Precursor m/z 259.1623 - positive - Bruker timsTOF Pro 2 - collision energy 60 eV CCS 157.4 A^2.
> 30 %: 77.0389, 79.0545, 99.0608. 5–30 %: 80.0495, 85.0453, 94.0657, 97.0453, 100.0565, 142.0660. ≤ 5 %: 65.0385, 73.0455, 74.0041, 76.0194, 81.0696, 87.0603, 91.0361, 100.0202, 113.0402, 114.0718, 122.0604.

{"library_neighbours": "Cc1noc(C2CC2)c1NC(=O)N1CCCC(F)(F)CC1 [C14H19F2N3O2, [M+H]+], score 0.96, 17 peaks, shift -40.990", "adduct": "[M+H]+", "formula": "C13H20F2N2O", "fragments": "100.0565 C5H7FN+; 99.0608 C6H8F+; 85.0453 C5H6F+; 79.0545 C6H7+; 77.0389 C6H5+", "smiles": "NC1CC(C(=O)N2CCCC(F)(F)CC2)C2CC12"}
